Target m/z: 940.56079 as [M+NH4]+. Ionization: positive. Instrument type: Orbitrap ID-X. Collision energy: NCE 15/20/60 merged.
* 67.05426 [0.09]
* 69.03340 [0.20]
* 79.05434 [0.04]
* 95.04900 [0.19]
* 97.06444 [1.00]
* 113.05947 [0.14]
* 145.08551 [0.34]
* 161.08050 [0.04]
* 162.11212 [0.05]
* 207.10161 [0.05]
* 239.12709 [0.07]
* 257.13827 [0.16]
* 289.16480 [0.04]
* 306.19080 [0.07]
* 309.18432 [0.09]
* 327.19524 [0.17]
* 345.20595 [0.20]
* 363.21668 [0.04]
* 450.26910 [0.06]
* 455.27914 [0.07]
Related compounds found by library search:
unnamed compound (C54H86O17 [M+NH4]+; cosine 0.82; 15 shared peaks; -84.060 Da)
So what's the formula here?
C49H78O16
What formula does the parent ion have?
C49H82NO16+
Based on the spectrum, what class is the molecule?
Lipids and lipid-like molecules > Steroids and steroid derivatives
What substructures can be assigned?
ester, ketone, alcohol, methoxy, steroid-type tetracycle
Identify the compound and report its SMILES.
COC1CC(OC2C(C)OC(OC3C(C)OC(OC4CCC5(C)C(=CCC6(O)C5CC(OC(=O)C=C(C)C(C)C)C5(C)C(O)(C(C)=O)CCC65O)C4)CC3OC)CC2OC)OC(C)C1O
Q: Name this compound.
Qingyangshengenin B
Anyone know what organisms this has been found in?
Cynanchum caudatum, Cynanchum boudieri, among others
